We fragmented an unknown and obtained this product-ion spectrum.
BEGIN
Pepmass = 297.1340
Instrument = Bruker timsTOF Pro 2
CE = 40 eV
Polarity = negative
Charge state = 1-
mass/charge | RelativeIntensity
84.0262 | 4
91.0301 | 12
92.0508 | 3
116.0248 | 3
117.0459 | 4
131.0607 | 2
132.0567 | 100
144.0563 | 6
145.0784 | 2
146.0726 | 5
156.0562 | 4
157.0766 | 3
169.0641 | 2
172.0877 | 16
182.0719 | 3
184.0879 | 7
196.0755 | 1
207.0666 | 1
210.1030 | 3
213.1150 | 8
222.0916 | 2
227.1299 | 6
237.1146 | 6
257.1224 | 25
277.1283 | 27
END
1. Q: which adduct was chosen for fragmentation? [M-H]-
2. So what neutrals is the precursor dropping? FH (hydrogen fluoride) to 277.1283
3. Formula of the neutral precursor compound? C14H17F3N4
4. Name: 2-methyl-6-({[1-(2,2,2-trifluoroethyl)pyrrolidin-3-yl]methyl}amino)pyridine-3-carbonitrile
5. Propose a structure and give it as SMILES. Cc1nc(NCC2CCN(CC(F)(F)F)C2)ccc1C#N
